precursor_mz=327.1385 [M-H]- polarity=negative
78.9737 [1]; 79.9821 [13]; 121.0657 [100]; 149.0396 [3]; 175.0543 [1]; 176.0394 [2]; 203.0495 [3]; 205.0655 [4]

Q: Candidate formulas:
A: C15H24N2O4S (+0.3 ppm), C16H17FN6O (+3.0 ppm), C15H25ClN4S (-9.4 ppm), C10H22ClFN6O3 (+9.7 ppm); 50 CHNOPSFCl formulas within 10 ppm
Q: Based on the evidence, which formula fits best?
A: C15H24N2O4S
Q: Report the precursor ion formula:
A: C15H23N2O4S-
Q: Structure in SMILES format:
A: Cc1ccc(C)c(OCC(O)CN2CCC(S(N)(=O)=O)C2)c1
Q: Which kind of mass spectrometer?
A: Bruker timsTOF Pro 2
Q: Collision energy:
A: 40 eV
Q: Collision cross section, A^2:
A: 181.7
